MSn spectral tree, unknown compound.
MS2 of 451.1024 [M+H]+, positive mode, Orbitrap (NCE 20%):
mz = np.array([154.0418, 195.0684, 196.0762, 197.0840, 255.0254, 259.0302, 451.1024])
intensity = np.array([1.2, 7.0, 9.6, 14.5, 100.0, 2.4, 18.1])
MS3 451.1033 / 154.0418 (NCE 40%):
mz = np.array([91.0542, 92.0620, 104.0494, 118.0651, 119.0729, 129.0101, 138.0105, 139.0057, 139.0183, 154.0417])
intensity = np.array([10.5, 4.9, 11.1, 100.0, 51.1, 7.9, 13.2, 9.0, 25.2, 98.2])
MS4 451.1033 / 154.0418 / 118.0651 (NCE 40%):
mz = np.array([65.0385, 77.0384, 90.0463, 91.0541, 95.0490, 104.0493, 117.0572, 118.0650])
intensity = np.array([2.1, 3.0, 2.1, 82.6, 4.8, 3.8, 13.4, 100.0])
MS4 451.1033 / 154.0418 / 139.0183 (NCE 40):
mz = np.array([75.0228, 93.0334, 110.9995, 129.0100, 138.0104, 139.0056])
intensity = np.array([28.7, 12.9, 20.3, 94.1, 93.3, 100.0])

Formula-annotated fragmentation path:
C20H24ClN4O2S2+, minus C12H15N3O2S2 gives C8H9ClN+, minus ClH gives C8H8N+
C20H24ClN4O2S2+, minus C12H15N3O2S2 gives C8H9ClN+, minus CH3 gives C7H6ClN+
{"formula": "C20H23ClN4O2S2", "class": "Organoheterocyclic compounds > Diazinanes > Piperazines", "smiles": "Cc1cc(-c2c(C)sc(C)c2S(=O)(=O)N2CCN(c3cccc(Cl)c3)CC2)n[nH]1", "name": "1-(3-CHLOROPHENYL)-4-{[2,5-DIMETHYL-4-(3-METHYL-1H-PYRAZOL-5-YL)THIOPHEN-3-YL]SULFONYL}PIPERAZINE"}
